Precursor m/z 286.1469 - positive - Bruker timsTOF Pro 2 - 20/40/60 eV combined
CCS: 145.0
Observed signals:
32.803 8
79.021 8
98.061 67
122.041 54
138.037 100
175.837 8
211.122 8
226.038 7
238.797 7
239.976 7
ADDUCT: [M+H]+
FORMULA: C14H23NO3S
SMILES: COCCS(=O)(=O)NC(CC(C)C)c1ccccc1
